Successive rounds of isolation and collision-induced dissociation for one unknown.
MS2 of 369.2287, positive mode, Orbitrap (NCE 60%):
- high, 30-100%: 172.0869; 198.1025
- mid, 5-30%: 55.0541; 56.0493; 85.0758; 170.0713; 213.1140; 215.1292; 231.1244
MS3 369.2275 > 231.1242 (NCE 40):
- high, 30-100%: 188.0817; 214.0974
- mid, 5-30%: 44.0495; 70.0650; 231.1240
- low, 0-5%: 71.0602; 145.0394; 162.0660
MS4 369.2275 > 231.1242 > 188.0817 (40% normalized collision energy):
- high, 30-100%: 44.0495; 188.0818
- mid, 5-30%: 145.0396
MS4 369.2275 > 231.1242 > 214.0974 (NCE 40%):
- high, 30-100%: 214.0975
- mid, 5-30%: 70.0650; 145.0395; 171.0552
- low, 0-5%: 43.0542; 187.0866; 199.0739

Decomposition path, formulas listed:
C21H29N4O2+ -(C9H14O)-> C12H15N4O+ -(C2H5N)-> C10H10N3O+
C21H29N4O2+ -(C9H14O)-> C12H15N4O+ -(H3N)-> C12H12N3O+
ADDUCT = [M+H]+
FORMULA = C21H28N4O2
SMILES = N1(C2CCCCC2)CCN(c2nc(C(=O)OCC)nc3ccccc23)CC1
NAME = ethyl 4-(4-cyclohexylpiperazin-1-yl)quinazoline-2-carboxylate
